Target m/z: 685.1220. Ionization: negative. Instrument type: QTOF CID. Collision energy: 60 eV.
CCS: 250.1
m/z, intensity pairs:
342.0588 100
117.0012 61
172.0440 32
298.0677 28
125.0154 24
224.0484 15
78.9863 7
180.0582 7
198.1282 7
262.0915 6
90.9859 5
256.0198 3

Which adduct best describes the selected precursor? [2M-H]-. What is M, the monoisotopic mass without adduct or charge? 343.0645. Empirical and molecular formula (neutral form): C15H18ClNO4S. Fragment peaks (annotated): 298.0677 C14H17ClNO2S-, 172.0440 C7H10NO2S-, 117.0012 C4H5O2S-. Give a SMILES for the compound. C=CCN(Cc1cc(C(=O)O)ccc1Cl)C1CCS(=O)(=O)C1.
